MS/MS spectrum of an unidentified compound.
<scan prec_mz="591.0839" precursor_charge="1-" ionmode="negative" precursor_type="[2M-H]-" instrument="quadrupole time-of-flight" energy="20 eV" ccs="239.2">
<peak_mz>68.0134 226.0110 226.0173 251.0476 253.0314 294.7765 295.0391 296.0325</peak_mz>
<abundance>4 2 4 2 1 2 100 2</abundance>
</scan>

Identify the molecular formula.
C12H12N2O5S
Groups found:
carboxylic acid; sulfonamide; benzene ring
Deduced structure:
CC(NS(=O)(=O)c1ccc(C(=O)O)cc1)c1ccon1
